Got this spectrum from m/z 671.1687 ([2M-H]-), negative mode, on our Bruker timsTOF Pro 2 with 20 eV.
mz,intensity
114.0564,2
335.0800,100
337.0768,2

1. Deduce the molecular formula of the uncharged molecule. C16H17ClN2O4
2. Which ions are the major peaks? 335.0800 C16H16ClN2O4-
3. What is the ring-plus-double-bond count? 9
4. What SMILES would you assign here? O=C(O)C1CCN(C(=O)C2CCN(c3ccc(Cl)cc3)C2=O)C1
